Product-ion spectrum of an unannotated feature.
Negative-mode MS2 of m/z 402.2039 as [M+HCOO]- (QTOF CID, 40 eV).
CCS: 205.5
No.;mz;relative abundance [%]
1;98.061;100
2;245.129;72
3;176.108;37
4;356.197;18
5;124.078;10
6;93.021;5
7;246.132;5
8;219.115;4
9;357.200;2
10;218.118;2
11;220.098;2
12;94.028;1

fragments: 356.197 C20H26N3O3-; 245.129 C14H17N2O2-; 219.115 C12H15N2O2-; 176.108 C11H14NO-; 124.078 C7H10NO-; 98.061 C5H8NO-
neutral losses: CH2O2 (formic acid from the adduct) to 356.197
formula: C20H27N3O3
rdbe: 9
groups: amide, pyridine
smiles: c1c(C(=O)N2CC(NC(=O)C3CCC3)C2)ccnc1OC1CCCCC1
